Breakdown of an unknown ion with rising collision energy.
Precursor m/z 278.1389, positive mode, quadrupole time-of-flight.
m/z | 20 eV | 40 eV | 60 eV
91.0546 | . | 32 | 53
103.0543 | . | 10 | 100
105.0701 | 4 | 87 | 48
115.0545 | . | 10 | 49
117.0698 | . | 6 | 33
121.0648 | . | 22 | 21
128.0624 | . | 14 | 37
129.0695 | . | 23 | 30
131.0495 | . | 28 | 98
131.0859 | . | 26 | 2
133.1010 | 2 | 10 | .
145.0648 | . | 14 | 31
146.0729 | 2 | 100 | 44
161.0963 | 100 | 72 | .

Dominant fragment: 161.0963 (C11H13O+) at low energy, 103.0543 (C8H7+) at high energy.
Selected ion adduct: [M+H]+. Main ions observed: 161.0963 C11H13O+, 146.0729 C10H10O+, 145.0648 C10H9O+, 133.1010 C10H13+, 131.0859 C10H11+, 131.0495 C9H7O+, 129.0695 C10H9+, 128.0624 C10H8+. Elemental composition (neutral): C15H19NO4. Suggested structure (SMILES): COC(=O)CNC(=O)C1(c2ccc(C)c(OC)c2)CC1. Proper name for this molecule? methyl 2-{[1-(3-methoxy-4-methylphenyl)cyclopropyl]formamido}acetate.
